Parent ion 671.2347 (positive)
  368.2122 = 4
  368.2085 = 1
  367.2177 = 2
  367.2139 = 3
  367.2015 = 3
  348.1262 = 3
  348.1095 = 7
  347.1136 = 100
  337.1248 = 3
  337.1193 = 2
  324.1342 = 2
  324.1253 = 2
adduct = [2M+Na]+
formula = C17H16N4O3
instrument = Bruker timsTOF Pro 2
collision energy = 20 eV
ccs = 258.7
